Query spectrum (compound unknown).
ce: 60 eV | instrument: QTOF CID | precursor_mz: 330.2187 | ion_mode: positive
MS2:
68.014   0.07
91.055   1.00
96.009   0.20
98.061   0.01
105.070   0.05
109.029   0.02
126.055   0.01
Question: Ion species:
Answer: [M+H]+
Question: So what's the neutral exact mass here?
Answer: 329.2103
Question: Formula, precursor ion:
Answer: C19H28N3O2+
Question: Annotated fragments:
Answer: 105.070 C8H9+; 96.009 C4H2NO2+; 91.055 C7H7+; 68.014 C3H2NO+
Question: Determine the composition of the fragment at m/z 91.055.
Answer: C7H7+
Question: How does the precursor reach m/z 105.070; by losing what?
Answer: C11H19N3O2
Question: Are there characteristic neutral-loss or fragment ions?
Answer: 91.055 = benzyl/tropylium
Question: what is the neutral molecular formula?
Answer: C19H27N3O2
Question: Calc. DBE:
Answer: 8
Question: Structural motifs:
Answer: amide, primary amine, benzene ring
Question: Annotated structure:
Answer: CCCC(CCc1ccccc1)NC(=O)c1conc1C(C)(C)N
Question: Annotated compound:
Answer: 3-(2-aminopropan-2-yl)-N-(1-phenylhexan-3-yl)-1,2-oxazole-4-carboxamide
